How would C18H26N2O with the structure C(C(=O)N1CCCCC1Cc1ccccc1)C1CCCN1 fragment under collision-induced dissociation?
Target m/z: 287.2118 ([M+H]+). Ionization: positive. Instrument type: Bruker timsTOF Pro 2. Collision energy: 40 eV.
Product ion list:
70.0665 (24) | 84.0820 (23) | 91.0553 (47) | 117.0709 (32) | 126.0926 (11) | 159.1172 (8) | 176.1443 (100) | 218.1552 (27)
Ion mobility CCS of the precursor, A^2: 167.4
